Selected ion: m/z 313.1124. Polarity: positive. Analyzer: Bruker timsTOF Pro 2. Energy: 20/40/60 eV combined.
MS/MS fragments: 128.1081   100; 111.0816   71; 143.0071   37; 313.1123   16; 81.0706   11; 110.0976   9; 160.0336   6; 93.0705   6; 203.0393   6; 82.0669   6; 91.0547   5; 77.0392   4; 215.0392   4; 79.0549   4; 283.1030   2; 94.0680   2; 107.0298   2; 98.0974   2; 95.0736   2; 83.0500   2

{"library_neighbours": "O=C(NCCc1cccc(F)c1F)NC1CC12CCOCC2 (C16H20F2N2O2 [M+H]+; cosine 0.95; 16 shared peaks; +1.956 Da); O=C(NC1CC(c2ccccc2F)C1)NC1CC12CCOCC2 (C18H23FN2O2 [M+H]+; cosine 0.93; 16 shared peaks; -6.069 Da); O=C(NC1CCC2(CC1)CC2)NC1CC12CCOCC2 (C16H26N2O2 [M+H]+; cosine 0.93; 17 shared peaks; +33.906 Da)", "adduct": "[M+H]+", "candidate_formulas": "C16H16N4OS (+2.1 ppm), C15H18ClFN2O2 (+3.3 ppm), C13H20N4OS2 (-8.7 ppm); 51 CHNOPSFCl formulas within 10 ppm", "formula": "C15H18ClFN2O2", "fragments": "203.0393 C8H9ClFN2O+; 160.0336 C7H8ClFN+; 143.0071 C7H5ClF+; 128.1081 C7H14NO+; 111.0816 C7H11O+; 110.0976 C7H12N+; 82.0669 C5H8N+; 81.0706 C6H9+", "diagnostic_ions": "91.0547 = benzyl/tropylium", "smiles": "C1COCCC12CC2NC(=O)NCc1c(F)cccc1Cl"}
